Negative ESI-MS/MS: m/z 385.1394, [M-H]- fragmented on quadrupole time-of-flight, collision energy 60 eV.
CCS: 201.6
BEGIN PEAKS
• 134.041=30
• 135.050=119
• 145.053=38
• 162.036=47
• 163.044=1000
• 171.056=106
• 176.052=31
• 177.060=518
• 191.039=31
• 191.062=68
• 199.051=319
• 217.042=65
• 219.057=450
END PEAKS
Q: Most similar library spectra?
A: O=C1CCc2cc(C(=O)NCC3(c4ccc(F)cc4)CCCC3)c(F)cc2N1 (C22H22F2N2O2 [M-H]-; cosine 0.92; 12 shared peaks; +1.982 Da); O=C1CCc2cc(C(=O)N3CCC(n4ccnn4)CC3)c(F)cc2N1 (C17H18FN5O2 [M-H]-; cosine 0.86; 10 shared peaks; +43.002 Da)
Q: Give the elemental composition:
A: C21H23FN2O2S
Q: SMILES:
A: O=C1CCc2cc(C(=O)NCC3(c4cccs4)CCCCC3)c(F)cc2N1
